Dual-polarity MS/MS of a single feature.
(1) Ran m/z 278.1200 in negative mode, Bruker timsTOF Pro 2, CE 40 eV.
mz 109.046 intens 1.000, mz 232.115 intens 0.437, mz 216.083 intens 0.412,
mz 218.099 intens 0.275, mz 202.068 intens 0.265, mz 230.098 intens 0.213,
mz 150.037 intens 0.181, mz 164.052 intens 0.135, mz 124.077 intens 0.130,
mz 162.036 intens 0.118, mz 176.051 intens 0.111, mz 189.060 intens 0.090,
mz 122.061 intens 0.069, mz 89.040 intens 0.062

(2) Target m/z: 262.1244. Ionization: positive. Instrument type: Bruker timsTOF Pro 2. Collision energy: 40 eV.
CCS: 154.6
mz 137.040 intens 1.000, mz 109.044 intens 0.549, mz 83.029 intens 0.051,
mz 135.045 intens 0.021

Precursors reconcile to 279.1273 from 278.1200 as [M-H]-; 279.1277 from 262.1244 as [M+H-H2O]+.
{"formula": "C15H18FNO3", "fragments": "from the [M+H-H2O]+ precursor, 137.040 C8H6FO+, 109.044 C7H6F+", "smiles": "Cc1cc(F)ccc1C(=O)N1CCCC(C)C1C(=O)O"}
